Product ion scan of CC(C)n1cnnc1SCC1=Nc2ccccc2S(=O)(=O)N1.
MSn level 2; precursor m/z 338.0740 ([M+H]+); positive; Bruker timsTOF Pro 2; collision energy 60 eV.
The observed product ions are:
# 5-30%
70.041, 80.050, 135.056, 138.002, 183.023
# 30-100%
92.050, 108.045, 119.061
CCS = 171.7
